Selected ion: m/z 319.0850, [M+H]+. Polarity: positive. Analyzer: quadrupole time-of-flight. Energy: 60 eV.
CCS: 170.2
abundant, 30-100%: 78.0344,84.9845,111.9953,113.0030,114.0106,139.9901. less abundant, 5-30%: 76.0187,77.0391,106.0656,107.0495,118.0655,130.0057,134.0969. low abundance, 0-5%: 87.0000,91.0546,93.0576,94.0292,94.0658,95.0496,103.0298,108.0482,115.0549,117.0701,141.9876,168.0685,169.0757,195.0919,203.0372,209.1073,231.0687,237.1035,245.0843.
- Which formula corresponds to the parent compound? C16H15ClN2O3
- What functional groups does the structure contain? carboxylic acid, amide, benzene ring, pyridine, aryl chloride
- 2D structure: C(=O)(O)C(C)(C)c1ccc(NC(=O)c2ccncc2Cl)cc1
